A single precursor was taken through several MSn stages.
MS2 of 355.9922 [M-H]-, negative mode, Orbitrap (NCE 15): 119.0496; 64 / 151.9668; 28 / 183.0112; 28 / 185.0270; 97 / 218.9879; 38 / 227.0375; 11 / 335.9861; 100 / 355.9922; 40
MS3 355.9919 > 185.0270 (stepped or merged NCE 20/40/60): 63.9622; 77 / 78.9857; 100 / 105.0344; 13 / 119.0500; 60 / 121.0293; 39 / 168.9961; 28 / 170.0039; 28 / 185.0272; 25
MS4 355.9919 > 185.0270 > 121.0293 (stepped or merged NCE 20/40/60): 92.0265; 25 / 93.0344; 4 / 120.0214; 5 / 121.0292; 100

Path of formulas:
C12H13Cl2FNO4S- -(C4H4Cl2FNO)-> C8H9O3S-
FORMULA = C12H14Cl2FNO4S
SMILES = CS(=O)(=O)c1ccc(C(O)C(CF)NC(=O)C(Cl)Cl)cc1
NAME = Florfenicol
